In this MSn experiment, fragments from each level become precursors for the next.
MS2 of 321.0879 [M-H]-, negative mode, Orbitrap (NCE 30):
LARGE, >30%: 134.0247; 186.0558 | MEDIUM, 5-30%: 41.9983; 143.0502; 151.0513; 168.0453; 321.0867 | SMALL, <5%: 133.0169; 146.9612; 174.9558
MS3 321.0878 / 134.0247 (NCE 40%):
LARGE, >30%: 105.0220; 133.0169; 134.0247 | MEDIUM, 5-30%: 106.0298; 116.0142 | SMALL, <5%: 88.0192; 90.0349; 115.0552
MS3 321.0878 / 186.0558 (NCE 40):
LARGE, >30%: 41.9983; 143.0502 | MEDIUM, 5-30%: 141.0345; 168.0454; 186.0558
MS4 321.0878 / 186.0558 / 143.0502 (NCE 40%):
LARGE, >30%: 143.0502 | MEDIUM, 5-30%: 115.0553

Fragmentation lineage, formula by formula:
C18H13N2O4-, minus C11H9NO2 gives C7H4NO2-
C18H13N2O4-, minus C7H5NO2 gives C11H8NO2-, minus CHNO gives C10H7O-
Write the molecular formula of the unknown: C18H14N2O4. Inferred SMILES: c1cccc2cc(C(=O)NN=Cc3ccc(O)c(O)c3)c(O)cc12. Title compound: Dynasore.
